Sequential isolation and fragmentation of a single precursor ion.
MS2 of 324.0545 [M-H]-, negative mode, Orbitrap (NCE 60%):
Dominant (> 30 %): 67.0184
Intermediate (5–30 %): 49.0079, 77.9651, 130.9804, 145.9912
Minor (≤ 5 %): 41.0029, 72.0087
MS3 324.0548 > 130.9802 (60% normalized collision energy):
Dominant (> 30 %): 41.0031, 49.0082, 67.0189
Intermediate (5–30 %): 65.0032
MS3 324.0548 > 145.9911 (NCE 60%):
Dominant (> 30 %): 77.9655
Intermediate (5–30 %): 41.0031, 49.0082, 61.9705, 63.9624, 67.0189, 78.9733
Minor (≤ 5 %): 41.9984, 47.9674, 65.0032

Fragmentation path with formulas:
C14H14NO6S- -(C10H11NO3)-> C4H3O3S-
C14H14NO6S- -(C10H10O3)-> C4H4NO3S-
- Provide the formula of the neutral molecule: C14H15NO6S
- Compound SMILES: COc1cccc(CC(NS(=O)(=O)c2ccoc2)C(=O)O)c1
